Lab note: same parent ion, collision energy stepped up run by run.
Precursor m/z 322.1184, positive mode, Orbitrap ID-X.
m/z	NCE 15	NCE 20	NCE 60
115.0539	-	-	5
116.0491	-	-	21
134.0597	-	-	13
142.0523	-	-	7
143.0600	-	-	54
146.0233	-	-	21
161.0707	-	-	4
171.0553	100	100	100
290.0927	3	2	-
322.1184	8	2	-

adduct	[M+H]+
fragments	171.0553 C10H7N2O+, 146.0233 C8H4NO2+, 143.0600 C9H7N2+, 134.0597 C8H8NO+
formula	C18H15N3O3
smiles	COC(=O)c1ccccc1NC(=O)c1ccc(-n2cccn2)cc1
name	methyl 2-[4-(1H-pyrazol-1-yl)benzamido]benzoate
